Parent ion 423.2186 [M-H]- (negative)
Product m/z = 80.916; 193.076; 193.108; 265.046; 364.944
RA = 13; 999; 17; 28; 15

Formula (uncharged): C27H28N4O. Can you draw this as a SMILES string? O=C(NCc1ccccc1)C(C1CCNCC1)n1c(-c2ccccc2)nc2ccccc21. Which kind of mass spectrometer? Orbitrap ID-X. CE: NCE 45.
